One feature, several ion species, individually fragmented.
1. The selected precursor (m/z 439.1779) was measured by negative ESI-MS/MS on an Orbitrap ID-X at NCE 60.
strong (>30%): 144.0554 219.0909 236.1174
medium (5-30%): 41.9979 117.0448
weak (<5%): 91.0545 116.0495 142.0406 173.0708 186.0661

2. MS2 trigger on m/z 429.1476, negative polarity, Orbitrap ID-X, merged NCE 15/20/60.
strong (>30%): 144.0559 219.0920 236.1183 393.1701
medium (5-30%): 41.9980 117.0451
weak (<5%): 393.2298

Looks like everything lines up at 394.1797 from 439.1779 as [M+HCOO]-; 394.1782 from 429.1476 as [M+Cl]- neutral.
formula	C25H22N4O
fragments	from the [M+HCOO]- precursor, 41.9979 CNO-
smiles	O=C(Cn1ccc2ccccc21)NC(Cc1ccccc1)c1nc2ccccc2[nH]1
